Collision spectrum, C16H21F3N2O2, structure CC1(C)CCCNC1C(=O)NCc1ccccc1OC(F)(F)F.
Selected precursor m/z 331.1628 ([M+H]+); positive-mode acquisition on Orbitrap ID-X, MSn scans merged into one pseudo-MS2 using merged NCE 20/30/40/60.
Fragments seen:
112.112,1.00 (C7H14N+) / 96.081,0.24 (C6H10N+) / 84.081,0.22 (C5H10N+) / 97.089,0.13 (C6H11N+) / 82.065,0.09 (C5H8N+) / 55.054,0.06 (C4H7+) / 95.085,0.05 (C7H11+)
